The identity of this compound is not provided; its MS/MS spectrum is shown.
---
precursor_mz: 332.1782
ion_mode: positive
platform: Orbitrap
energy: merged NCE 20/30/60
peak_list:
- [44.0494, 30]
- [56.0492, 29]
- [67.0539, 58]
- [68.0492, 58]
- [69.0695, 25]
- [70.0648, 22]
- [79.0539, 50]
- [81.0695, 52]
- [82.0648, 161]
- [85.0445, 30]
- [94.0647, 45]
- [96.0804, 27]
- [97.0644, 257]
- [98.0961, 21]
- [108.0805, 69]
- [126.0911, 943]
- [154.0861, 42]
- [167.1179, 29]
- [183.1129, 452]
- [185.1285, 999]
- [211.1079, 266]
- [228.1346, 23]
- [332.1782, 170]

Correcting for [M+H]+, the parent compound comes out at 332.1782 - 1.0073 = 331.1709 Da.
Tolerance 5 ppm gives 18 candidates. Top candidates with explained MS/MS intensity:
C15H23F2N3O3 +0.5 ppm, 91%
C10H21N9O4 -2.2 ppm, 90%
C9H24F2N7O2P +3.6 ppm, 66%
C18H22FN3O2 +4.0 ppm, 83%
Checked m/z 85.0445 again - fits C5H6F+ under C15H23F2N3O3, nothing fits under C10H21N9O4.
Best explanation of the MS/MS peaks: C15H23F2N3O3 (+0.5 ppm, RDBE 5).
Annotated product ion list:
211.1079 C10H15N2O3+, loss of C5H9F2N
185.1285 C9H17N2O2+, loss of C6H7F2NO
183.1129 C9H15N2O2+, loss of C6H9F2NO
126.0911 C7H12NO+, loss of C8H12F2N2O2
108.0805 C7H10N+, loss of C8H14F2N2O3
97.0644 C6H9O+, loss of C9H15F2N3O2
82.0648 C5H8N+, loss of C10H16F2N2O3
68.0492 C4H6N+, loss of C11H18F2N2O3
67.0539 C5H7+, loss of C10H17F2N3O3
Q: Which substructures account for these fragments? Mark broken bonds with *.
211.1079 *C(=O)N1CC2COCCC2(C(=O)NC)C1
185.1285 *N1CC2COCCC2(C(=O)NC)C1
183.1129 *N1CC2COCCC2(C(=O)NC)C1
126.0911 *N1CC2COCCC2(*)C1
Thus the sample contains rac-(3aR,7aR)-N2-(3,3-difluorocyclopentyl)-N7a-methyl-octahydropyrano[3,4-c]pyrrole-2,7a-dicarboxamide (C15H23F2N3O3), drawn as CNC(=O)C12CCOCC1CN(C(=O)NC1CCC(F)(F)C1)C2.
